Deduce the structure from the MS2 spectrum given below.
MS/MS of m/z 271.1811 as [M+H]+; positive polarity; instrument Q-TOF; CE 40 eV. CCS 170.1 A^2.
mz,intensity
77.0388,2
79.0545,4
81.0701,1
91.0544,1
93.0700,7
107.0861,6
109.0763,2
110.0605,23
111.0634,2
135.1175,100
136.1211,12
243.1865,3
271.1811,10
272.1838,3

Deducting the [M+H]+ adduct from the precursor gives 271.1811 - 1.0073 = 270.1738 Da.
Note: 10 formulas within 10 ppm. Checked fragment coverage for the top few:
C14H23FN2O2 -2.0 ppm, 88%
C17H22N2O +2.3 ppm, 90%
C15H27O2P -3.9 ppm, 73%
C10H19FN8 +8.0 ppm, 74%
Fragment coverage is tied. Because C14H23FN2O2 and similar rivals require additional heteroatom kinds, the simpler C17H22N2O is chosen (+2.3 ppm; RDBE 8).
Product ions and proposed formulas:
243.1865 C16H23N2+, loss of carbon monoxide (CO)
135.1175 C10H15+, loss of C7H8N2O
107.0861 C8H11+, loss of C9H12N2O
93.0700 C7H9+, loss of C10H14N2O
79.0545 C6H7+, loss of C11H16N2O
Q: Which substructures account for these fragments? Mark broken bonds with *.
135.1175 *C12CC3CC(CC(C3)C1)C2
These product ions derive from Cc1cnccc1NC(=O)C12CC3CC(CC(C3)C1)C2, molecular formula C17H22N2O.
